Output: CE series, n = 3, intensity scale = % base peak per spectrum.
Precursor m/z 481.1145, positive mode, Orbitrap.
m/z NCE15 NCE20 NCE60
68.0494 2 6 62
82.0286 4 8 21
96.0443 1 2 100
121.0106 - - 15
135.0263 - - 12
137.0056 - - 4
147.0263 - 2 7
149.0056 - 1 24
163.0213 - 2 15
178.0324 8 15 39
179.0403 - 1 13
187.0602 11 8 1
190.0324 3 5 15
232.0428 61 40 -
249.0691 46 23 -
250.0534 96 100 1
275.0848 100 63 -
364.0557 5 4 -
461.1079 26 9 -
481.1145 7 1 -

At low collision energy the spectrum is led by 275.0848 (C14H15N2O2S+); at high energy, 96.0443 (C5H6NO+) takes over.
Ion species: [M+H]+. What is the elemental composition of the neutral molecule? C21H19F3N4O4S. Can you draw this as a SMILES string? Cc1cc(CSc2ccccc2C(=O)NCCNc2ccc(C(F)(F)F)cc2[N+](=O)[O-])on1.
